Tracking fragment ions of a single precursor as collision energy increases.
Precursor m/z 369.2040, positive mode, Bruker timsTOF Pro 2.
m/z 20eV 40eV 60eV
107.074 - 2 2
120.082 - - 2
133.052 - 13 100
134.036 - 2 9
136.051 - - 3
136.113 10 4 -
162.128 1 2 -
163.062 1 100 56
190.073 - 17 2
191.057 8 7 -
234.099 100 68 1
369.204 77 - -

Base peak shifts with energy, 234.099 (C10H12N5O2+) first, then 133.052 (C6H5N4+) at the top of the ramp.
Adduct: [M+H]+
Formula: C19H24N6O2
Smiles: n1cc2c(=O)n(CC(=O)NCCN(CC)c3ccccc3C)cnc2n1C
Name: N-{2-[ethyl(2-methylphenyl)amino]ethyl}-2-{1-methyl-4-oxo-1H,4H,5H-pyrazolo[3,4-d]pyrimidin-5-yl}acetamide
